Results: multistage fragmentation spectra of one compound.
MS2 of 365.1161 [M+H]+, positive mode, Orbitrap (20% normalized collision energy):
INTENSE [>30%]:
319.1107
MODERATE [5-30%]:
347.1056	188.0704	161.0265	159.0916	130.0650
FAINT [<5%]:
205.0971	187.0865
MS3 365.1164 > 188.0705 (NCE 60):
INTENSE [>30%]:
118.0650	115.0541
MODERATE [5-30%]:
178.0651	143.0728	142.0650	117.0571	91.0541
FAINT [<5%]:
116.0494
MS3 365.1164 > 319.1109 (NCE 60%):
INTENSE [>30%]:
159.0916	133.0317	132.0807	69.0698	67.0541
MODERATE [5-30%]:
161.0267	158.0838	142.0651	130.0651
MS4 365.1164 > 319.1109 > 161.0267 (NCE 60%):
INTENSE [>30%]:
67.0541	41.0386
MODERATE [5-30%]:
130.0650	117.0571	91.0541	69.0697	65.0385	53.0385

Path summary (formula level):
C17H21N2O5S+ -(C6H11NO3S)-> C11H10NO2+
C17H21N2O5S+ -(CH2O2)-> C16H19N2O3S+ -(C10H10N2)-> C6H9O3S+
formula: C17H20N2O5S
smiles: O=C(CC1CCS(=O)(=O)C1)NC(Cc1c[nH]c2ccccc12)C(=O)O
